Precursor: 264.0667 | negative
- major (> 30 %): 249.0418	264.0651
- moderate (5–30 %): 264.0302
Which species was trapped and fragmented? [M-H]-. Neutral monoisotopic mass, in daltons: 265.0739. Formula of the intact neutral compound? C16H11NO3. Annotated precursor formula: C16H10NO3-. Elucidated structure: COc1cc2c3c(cc4ccccc4c3c1O)NC2=O. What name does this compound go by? Piperolactam A. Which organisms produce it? Piper longum, Houttuynia cordata, Piper sanctum and others. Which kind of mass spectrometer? Orbitrap ID-X. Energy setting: 20% (normalized).
